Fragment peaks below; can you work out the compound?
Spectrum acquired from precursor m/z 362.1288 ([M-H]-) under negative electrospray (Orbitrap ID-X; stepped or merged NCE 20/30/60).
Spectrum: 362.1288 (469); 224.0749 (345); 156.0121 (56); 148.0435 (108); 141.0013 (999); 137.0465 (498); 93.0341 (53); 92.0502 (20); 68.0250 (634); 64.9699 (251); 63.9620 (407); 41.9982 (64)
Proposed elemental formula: C16H21N5O3S. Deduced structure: n1cncn1CCNC(=O)c1ccccc1S(=O)(=O)N1CCCCC1.
